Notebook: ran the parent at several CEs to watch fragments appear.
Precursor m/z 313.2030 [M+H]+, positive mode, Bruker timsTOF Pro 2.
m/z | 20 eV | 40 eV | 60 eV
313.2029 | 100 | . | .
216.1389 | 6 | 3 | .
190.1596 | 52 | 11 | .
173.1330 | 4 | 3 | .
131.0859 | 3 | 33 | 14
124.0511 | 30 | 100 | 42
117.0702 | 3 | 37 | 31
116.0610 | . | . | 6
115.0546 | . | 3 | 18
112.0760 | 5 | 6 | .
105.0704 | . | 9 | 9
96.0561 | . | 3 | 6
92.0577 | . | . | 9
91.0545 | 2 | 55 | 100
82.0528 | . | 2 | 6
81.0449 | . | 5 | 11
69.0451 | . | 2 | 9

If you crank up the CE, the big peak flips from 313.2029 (C18H25N4O+) to 91.0545 (C7H7+).
Fragments: 190.1596 C13H20N+, 131.0859 C10H11+, 124.0511 C5H6N3O+, 117.0702 C9H9+, 115.0546 C9H7+, 91.0545 C7H7+, 81.0449 C4H5N2+
Formula: C18H24N4O
Smiles: Cn1cc(NC(=O)N2CCCCC2CCc2ccccc2)cn1
